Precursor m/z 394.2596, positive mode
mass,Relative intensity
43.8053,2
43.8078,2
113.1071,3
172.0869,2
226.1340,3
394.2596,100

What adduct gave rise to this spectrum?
[M+H]+
What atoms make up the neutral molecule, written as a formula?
C23H31N5O
What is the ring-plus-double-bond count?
11
What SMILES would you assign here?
CN1CCN(CC#CCOC2CCN(c3nc4c(cc3C#N)CCC4)CC2)CC1
Instrument:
Orbitrap ID-X
Collision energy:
NCE 20
